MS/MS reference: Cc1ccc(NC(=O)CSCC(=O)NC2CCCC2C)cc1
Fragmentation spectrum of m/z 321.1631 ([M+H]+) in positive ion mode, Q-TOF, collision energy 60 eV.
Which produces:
mz,intensity
77.040,3
83.086,10
86.990,3
91.055,17
93.058,5
93.071,5
104.017,29
106.066,5
108.081,8
118.065,6
120.081,100
146.061,9
CCS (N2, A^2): 185.4
